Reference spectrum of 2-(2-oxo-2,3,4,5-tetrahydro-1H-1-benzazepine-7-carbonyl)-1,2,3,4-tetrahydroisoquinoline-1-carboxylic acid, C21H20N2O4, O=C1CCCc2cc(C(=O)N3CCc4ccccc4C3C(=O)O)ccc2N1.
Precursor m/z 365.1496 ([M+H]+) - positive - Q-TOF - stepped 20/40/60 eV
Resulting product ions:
[
105.0579(0.03) (C7H7N+),
115.0548(0.04) (C9H7+),
116.0625(0.07) (C9H8+),
117.0644(0.06),
132.0812(0.08) (C9H10N+),
144.0574(0.04) (C10H8O+),
145.0656(0.03) (C10H9O+),
160.0762(0.04) (C10H10NO+),
171.0446(0.03) (C11H7O2+),
188.0718(1.00) (C11H10NO2+)
]
CCS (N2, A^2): 192.2
